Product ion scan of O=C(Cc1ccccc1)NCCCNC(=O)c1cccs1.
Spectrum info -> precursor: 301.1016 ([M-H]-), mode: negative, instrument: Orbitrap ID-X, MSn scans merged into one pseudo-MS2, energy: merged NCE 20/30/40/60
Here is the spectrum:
M/Z	rel. int.
41.9981	0.33
56.9803	0.05
82.9959	1.00
91.0548	0.04
117.0345	0.07
183.0588	0.42
217.0971	0.22
301.1004	0.22
